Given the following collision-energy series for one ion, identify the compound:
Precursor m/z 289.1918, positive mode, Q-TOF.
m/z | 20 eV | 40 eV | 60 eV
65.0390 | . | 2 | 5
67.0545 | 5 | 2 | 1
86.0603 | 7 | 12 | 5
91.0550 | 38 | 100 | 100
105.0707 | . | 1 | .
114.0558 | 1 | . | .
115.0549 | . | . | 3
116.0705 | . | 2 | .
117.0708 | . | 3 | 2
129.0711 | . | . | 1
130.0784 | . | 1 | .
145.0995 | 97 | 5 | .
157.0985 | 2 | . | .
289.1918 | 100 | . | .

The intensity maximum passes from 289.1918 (C17H25N2O2+) at low energy to 91.0550 (C7H7+) at high energy.
Ion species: [M+H]+
Formula: C17H24N2O2
Q: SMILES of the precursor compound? CNC(=O)C1CN(CC2(c3ccccc3)CCC2)CCO1
What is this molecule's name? N-methyl-4-[(1-phenylcyclobutyl)methyl]morpholine-2-carboxamide
